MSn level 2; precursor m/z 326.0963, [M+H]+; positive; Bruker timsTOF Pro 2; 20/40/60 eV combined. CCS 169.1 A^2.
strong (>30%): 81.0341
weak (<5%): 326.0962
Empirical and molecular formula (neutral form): C17H15N3O2S. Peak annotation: 81.0341 C5H5O+. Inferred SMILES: N#CCCCSc1nc2ccccc2c(=O)n1Cc1ccco1.
